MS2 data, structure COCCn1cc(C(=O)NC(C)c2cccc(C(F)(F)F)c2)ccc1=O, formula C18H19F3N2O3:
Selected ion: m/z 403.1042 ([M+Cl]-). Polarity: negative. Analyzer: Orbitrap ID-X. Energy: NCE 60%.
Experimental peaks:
<peaks>
145.027=1.00 "C7H4F3-"
120.046=0.89 "C7H6NO-"
94.030=0.87 "C5H4NO-"
</peaks>
